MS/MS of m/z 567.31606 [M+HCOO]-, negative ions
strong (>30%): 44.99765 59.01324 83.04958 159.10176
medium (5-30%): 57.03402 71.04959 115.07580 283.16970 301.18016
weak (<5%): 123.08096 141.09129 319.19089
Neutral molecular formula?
C29H46O8
Main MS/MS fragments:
83.04958 C5H7O-; 59.01324 C2H3O2-; 44.99765 CHO2-
So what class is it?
Lipids and lipid-like molecules > Steroids and steroid derivatives
Natural-product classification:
Terpenoids > Steroids > Ecdysteroids
Q: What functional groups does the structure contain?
ester, ketone, alcohol, steroid-type tetracycle
2D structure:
O(C(C)=O)C1CC2(C)C(CC1O)C(=O)C=C1C2CCC2(C)C(C(C)(O)C(O)CCC(C)(C)O)CCC12O
Name:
2-O-Acetyl-20-hydroxyecdysone
Reported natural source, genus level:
Rhaponticum
Instrument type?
Orbitrap ID-X
Which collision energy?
60% (normalized)
